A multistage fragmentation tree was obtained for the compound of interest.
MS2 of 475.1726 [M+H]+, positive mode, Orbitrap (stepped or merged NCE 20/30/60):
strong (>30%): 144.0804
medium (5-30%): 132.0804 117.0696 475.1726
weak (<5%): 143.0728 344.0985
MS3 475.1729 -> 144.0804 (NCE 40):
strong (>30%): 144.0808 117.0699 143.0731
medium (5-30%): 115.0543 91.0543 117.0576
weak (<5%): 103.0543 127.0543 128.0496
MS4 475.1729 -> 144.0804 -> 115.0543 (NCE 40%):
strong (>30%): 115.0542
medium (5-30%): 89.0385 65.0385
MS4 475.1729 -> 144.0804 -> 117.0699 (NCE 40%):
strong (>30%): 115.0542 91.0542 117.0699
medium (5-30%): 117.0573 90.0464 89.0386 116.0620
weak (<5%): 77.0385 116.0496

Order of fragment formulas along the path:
C24H31N2O4S2+ -(C14H21NO4S2)-> C10H10N+ -(CH3N)-> C9H7+
C24H31N2O4S2+ -(C14H21NO4S2)-> C10H10N+ -(CHN)-> C9H9+
Which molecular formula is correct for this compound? C24H30N2O4S2
Canonical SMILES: CC(C)(C)c1ccc(S(=O)(=O)C2CS(=O)(=O)CC2NCCc2c[nH]c3ccccc23)cc1
